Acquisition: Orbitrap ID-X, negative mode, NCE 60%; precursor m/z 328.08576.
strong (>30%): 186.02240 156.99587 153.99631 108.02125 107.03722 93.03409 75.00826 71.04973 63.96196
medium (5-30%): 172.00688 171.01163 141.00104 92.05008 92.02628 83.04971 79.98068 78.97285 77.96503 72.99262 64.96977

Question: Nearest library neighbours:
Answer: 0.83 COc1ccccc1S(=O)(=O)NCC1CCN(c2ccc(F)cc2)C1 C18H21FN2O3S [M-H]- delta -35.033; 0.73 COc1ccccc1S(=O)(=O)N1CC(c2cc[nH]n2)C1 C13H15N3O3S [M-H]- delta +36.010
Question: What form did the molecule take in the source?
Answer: [M-H]-
Question: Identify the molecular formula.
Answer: C14H19NO6S
Question: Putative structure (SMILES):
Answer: COc1ccccc1S(=O)(=O)N1CCC(OCC(=O)O)CC1
